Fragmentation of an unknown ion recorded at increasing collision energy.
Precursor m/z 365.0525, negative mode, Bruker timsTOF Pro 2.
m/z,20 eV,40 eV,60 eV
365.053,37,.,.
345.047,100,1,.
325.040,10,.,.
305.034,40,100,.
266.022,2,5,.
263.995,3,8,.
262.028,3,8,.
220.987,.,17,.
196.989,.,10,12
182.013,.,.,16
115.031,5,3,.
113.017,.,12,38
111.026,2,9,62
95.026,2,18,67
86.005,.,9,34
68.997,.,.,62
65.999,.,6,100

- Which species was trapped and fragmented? [M-H]-
- Proposed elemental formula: C14H14ClF3N2O4
- Propose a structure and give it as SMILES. O=C(CNC(=O)c1cc(Cl)c2c(c1)OCCCO2)NCC(F)(F)F
- Identity: 2-[(9-chloro-3,4-dihydro-2H-1,5-benzodioxepin-7-yl)formamido]-N-(2,2,2-trifluoroethyl)acetamide
